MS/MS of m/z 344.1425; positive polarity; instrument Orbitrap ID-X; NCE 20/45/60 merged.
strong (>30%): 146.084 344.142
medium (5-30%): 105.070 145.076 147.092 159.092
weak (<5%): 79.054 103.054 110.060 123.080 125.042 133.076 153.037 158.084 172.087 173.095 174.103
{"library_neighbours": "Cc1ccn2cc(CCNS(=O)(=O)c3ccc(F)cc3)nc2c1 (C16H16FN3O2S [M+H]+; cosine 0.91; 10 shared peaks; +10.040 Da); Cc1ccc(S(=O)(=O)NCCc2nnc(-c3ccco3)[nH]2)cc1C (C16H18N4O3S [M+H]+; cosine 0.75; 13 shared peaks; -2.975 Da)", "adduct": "[M+H]+", "formula": "C18H21N3O2S", "precursor_ion": "C18H22N3O2S+", "rdbe": "10", "groups": "sulfonamide, benzene ring, pyridine, imidazole", "smiles": "Cc1ccc(S(=O)(=O)NCCc2cn3cccc(C)c3n2)c(C)c1"}
